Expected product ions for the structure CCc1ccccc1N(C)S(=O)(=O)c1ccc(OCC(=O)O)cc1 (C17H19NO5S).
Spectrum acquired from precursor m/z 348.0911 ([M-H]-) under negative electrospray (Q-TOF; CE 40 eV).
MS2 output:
strong (>30%): 92.026 [C6H4O-] 108.021 155.989 [C6H4O3S-]
medium (5-30%): 290.085 [C15H16NO3S-]
